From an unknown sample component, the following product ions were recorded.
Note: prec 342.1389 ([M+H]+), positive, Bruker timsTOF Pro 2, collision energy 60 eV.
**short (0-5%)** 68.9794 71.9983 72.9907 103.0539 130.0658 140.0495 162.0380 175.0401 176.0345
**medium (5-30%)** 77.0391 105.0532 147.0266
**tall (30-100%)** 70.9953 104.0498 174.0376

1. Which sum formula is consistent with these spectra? C17H19N5OS
2. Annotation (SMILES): c1ccc(-c2nc(CN3CCOC(Cn4cncn4)C3)cs2)cc1
